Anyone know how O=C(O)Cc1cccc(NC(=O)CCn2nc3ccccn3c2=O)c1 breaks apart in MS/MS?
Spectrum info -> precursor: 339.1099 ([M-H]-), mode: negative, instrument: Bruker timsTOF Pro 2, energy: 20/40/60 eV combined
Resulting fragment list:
111.056 3
118.064 7 C8H8N-
134.036 26 C6H4N3O-
144.045 4 C9H6NO-
158.058 4
159.067 4 C8H7N4-
160.076 14 C10H10NO-
196.113 2
239.117 4
295.119 100 C16H15N4O2-
CCS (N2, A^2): 179.8
